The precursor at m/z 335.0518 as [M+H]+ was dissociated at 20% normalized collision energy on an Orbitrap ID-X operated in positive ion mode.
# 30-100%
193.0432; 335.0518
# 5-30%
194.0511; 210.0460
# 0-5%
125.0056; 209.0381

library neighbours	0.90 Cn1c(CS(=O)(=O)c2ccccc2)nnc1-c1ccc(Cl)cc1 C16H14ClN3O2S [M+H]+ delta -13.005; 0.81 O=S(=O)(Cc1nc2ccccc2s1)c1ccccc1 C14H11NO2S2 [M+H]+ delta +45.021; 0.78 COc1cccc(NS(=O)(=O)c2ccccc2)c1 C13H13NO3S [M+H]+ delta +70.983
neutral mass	334.0446
candidate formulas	C15H14N2O3S2 (-0.2 ppm), C10H21Cl2N2O2PS (+2.0 ppm), C12H12F2N2O5S (+3.1 ppm), C10H15ClF3N2O3P (-4.7 ppm); 55 CHNOPSFCl formulas within 5 ppm
formula	C15H14N2O3S2
groups	sulfone, benzene ring, thiophene, pyrimidine
smiles	Cc1sc2nc(CS(=O)(=O)c3ccccc3)[nH]c(=O)c2c1C
